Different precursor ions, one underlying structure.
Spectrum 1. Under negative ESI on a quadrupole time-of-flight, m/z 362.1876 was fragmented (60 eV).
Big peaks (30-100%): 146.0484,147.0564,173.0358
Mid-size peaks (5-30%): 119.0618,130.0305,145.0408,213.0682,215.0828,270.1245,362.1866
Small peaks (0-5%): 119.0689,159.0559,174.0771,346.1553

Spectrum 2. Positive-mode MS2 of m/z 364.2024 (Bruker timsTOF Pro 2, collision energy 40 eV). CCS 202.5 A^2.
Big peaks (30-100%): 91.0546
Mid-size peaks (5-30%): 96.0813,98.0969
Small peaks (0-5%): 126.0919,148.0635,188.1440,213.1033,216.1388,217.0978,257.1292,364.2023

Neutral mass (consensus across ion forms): 363.1949 from 362.1876 as [M-H]-, 363.1951 from 364.2024 as [M+H]+
- What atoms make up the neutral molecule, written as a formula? C22H25N3O2
- Top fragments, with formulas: from the [M-H]- precursor, 215.0828 C12H11N2O2-; 173.0358 C9H5N2O2-; 147.0564 C8H7N2O-; 146.0484 C8H6N2O-; 119.0618 C7H7N2-
- Proposed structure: c12ccc(NC(=O)C3(C)CCN(Cc4ccccc4)CC3)cc1CC(=O)N2
